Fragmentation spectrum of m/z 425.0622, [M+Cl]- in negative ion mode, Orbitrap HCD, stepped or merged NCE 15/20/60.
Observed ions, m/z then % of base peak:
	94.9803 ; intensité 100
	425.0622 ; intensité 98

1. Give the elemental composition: C17H21Cl2FN2O3
2. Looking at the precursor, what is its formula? C17H21Cl3FN2O3-
3. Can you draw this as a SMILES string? O=C(NC1CCC(O)CC1)N1CCOC(c2cc(F)c(Cl)cc2Cl)C1
